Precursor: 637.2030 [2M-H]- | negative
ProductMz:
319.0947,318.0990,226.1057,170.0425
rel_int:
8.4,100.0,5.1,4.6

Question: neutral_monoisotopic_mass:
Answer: 319.1054
Question: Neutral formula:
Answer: C14H19F2NO3S
Question: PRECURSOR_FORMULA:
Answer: C28H37F4N2O6S2-
Question: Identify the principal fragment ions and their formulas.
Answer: 170.0425 C8H6F2NO-
Question: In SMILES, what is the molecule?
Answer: O=S1(=O)CCN(Cc2c(F)ccc(O)c2F)CCC1(C)C
Question: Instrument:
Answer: Bruker timsTOF Pro 2
Question: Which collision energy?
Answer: 20/40/60 eV combined
Question: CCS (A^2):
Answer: 245.4
